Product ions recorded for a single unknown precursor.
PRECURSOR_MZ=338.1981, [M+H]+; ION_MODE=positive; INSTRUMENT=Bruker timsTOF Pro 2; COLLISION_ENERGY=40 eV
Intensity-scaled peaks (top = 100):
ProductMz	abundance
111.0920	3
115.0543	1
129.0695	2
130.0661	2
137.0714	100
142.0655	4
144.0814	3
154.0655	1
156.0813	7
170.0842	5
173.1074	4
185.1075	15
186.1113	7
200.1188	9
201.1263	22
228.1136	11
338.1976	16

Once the [M+H]+ adduct is accounted for, M = 338.1981 - 1.0073 = 337.1908 Da.
Entry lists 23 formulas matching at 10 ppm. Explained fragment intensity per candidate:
C19H23N5O +1.7 ppm, 96%
C16H24FN5O2 -1.7 ppm, 94%
C17H28N3O2P -3.2 ppm, 90%
C16H27N5OS -8.3 ppm, 90%
Tied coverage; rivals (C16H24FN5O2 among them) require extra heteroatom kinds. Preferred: C19H23N5O, +1.7 ppm, RDBE 11.
Working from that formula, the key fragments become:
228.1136 C13H14N3O+, loss of C6H10N2
200.1188 C12H14N3+, loss of C7H10N2O
185.1075 C12H13N2+, loss of C7H11N3O
173.1074 C11H13N2+, loss of C8H11N3O
170.0842 C11H10N2+, loss of C8H14N3O
156.0813 C11H10N+, loss of C8H14N4O
144.0814 C10H10N+, loss of C9H14N4O
142.0655 C10H8N+, loss of C9H16N4O
137.0714 C7H9N2O+, loss of C12H15N3
Annotated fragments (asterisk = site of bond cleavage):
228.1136 *C(=O)NCc1cc(N(C)C)nc2ccccc12
200.1188 *NCc1cc(N(C)C)nc2ccccc12
185.1075 *Cc1cc(N(C)C)nc2ccccc12
173.1074 *c1cc(N(C)C)nc2ccccc12
It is N-{[2-(dimethylamino)quinolin-4-yl]methyl}-1,3,5-trimethyl-1H-pyrazole-4-carboxamide, C19H23N5O; SMILES string Cc1nn(C)c(C)c1C(=O)NCc1cc(N(C)C)nc2ccccc12.
